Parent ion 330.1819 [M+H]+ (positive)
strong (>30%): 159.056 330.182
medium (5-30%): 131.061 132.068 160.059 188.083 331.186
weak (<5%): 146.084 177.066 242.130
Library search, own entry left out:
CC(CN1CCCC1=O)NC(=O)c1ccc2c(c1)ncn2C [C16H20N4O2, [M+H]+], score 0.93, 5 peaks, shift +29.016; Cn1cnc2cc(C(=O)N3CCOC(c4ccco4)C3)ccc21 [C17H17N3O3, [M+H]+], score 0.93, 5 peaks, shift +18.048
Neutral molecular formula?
C18H23N3O3
Identify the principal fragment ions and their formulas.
188.083 C10H10N3O+; 159.056 C9H7N2O+; 131.061 C8H7N2+
What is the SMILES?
Cn1cnc2cc(C(=O)N3CCCC(C(C)(C)C(=O)O)C3)ccc21
What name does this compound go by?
2-methyl-2-[1-(1-methyl-1H-1,3-benzodiazole-5-carbonyl)piperidin-3-yl]propanoic acid
Which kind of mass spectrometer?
Bruker timsTOF Pro 2
Collision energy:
20/40/60 eV combined
Collision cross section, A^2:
179.2
